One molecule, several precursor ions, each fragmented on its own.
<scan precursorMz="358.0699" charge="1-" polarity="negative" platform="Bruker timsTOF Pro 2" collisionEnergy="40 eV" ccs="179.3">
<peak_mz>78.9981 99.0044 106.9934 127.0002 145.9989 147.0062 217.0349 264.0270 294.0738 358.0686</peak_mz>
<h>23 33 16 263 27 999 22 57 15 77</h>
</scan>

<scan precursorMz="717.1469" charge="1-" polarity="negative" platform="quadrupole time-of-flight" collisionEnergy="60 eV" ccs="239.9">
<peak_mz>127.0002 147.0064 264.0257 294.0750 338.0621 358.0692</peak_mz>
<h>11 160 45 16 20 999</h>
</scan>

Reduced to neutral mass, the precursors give 359.0772 from 358.0699 as [M-H]-; 359.0771 from 717.1469 as [2M-H]-.
1. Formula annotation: C19H12F3NO3
2. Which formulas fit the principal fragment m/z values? from the [M-H]- precursor, 147.0062 C6H2F3O-; 127.0002 C6HF2O-; 99.0044 C5HF2-
3. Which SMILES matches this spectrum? O=C(Nc1ccccc1Oc1ccccc1)c1cc(F)c(F)c(O)c1F
